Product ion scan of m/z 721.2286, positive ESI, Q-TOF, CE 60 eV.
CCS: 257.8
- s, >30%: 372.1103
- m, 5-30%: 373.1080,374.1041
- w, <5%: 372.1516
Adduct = [2M+Na]+
Neutral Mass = 349.1193
Formula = C17H20ClN3O3
Precursor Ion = C34H40Cl2N6NaO6+
Smiles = CC1CN(C(=O)CCc2nnc(C(C)C)o2)c2cccc(Cl)c2O1
